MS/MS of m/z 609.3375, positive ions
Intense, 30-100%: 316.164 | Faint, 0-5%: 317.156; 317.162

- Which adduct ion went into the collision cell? [2M+Na]+
- Anyone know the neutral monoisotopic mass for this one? 293.1739
- Empirical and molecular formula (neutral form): C15H23N3O3
- MS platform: Bruker timsTOF Pro 2
- Collision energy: 20 eV
- Collision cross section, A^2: 235.1
